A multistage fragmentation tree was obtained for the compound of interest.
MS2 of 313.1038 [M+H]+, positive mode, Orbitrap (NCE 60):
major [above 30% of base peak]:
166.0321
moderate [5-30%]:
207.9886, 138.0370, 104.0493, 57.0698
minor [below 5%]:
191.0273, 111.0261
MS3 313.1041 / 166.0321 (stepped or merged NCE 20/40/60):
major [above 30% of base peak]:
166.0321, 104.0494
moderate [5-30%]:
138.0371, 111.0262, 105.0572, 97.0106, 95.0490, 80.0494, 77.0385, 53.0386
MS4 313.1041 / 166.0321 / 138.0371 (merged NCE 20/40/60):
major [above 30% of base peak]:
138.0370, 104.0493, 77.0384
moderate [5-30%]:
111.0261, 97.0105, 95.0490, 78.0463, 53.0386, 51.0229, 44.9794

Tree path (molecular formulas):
C14H21N2O2S2+, minus C6H13NOS gives C8H8NOS+, minus CO gives C7H8NS+
1. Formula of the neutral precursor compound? C14H20N2O2S2
2. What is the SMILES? CCCCNC(=S)Nc1sc2c(c1C(=O)OC)CCC2
